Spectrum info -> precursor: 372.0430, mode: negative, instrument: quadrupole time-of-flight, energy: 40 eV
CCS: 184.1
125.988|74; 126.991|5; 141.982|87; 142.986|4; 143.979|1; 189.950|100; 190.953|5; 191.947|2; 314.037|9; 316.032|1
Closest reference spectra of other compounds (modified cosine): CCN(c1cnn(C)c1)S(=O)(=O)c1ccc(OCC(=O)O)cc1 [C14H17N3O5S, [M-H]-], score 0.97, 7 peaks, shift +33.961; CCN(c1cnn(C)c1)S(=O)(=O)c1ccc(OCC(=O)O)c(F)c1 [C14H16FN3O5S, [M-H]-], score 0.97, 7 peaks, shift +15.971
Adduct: [M-H]-
What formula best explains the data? C14H16ClN3O5S
Assign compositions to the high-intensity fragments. 314.037 C12H13ClN3O3S-
Top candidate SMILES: CCN(c1cnn(C)c1)S(=O)(=O)c1ccc(OCC(=O)O)c(Cl)c1
Compound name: 2-{2-chloro-4-[ethyl(1-methyl-1H-pyrazol-4-yl)sulfamoyl]phenoxy}acetic acid
